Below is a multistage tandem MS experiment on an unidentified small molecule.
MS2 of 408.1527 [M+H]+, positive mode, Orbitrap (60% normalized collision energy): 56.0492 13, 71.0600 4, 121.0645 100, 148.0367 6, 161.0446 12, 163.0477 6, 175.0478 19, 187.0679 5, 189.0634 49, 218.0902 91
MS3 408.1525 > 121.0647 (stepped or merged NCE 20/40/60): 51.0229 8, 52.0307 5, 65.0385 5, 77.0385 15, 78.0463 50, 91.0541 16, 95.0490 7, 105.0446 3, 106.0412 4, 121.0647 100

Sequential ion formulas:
C20H21F3N3O3+ -(C12H12F3N3O2)-> C8H9O+
{"formula": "C20H20F3N3O3", "smiles": "COc1ccc(CCC(=O)N2CCN(c3ccnc(C(F)(F)F)c3)C(=O)C2)cc1", "name": "4-[3-(4-Methoxyphenyl)propanoyl]-1-[2-(trifluoromethyl)pyridin-4-yl]piperazin-2-one"}
